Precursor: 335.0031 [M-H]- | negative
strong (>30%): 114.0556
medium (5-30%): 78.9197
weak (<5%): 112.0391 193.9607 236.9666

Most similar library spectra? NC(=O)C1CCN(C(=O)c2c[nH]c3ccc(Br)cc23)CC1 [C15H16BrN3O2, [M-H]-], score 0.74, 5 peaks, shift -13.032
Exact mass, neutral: 336.0110
Neutral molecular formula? C14H13BrN2O3
Output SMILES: O=C(O)C1CCN(C(=O)c2c[nH]c3ccc(Br)cc23)C1
Instrument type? Bruker timsTOF Pro 2
CE: 60 eV
CCS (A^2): 165.7
